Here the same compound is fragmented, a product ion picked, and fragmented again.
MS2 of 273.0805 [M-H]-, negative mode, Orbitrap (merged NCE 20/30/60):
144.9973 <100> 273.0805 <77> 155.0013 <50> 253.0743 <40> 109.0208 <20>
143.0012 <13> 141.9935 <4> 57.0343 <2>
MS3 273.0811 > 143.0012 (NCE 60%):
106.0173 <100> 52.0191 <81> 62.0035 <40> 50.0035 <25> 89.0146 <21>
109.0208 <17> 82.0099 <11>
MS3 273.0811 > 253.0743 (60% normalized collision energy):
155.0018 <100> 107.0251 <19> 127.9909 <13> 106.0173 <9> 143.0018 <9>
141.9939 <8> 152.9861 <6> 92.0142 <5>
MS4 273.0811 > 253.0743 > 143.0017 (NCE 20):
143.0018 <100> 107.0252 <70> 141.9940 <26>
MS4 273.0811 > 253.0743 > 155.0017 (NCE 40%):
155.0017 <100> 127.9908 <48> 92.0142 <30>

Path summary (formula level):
C12H15ClFN2O2- -(FH)-> C12H14ClN2O2-
Q: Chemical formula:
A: C12H16ClFN2O2
Q: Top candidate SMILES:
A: O1CCC(O)(CCNc2c(F)cncc2Cl)CC1
